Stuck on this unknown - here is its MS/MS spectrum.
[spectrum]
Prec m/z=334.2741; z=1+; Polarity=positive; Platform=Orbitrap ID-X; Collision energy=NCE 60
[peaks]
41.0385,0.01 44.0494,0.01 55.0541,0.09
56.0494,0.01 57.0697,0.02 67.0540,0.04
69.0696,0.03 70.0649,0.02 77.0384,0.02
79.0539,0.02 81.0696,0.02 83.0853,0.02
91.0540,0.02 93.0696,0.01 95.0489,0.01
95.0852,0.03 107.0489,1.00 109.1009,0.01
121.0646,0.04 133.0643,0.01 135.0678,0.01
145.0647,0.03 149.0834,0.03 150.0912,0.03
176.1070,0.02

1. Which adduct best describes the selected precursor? [M+H]+
2. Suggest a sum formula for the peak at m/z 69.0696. C5H9+
3. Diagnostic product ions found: 107.0489 = hydroxybenzyl; 77.0384 = phenyl
4. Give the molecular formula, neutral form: C21H35NO2
5. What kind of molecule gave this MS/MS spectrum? Benzene and substituted derivatives / Phenethylamines
6. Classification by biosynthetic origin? Alkaloids > Peptide alkaloids
7. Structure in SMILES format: CCC(C)CC(C)C=CCCC(O)C(Cc1ccc(O)cc1)NC
8. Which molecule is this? 4-[(E)-3-Hydroxy-8,10-dimethyl-2-(methylamino)dodec-6-enyl]phenol
